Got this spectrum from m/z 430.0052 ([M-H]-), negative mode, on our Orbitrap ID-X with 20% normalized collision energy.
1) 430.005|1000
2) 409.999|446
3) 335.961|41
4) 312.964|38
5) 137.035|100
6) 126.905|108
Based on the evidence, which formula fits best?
C15H15FIN3O3
Q: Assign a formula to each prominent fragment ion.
409.999 C15H13IN3O3-, 335.961 C12H7IN3O-, 312.964 C11H7FIN2-, 126.905 I-
Compound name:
Pimasertib
Translate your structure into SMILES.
OC(CO)CNC(=O)c1ccncc1Nc1ccc(I)cc1F
